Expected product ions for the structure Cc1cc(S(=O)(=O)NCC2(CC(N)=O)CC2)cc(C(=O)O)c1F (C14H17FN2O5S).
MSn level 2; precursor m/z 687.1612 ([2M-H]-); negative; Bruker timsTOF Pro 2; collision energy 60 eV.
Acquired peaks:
large (>30%) | 173.008 299.087
medium (5-30%) | 188.019 281.076
small (<5%) | 109.046 214.034 254.029 256.082
CCS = 237.6
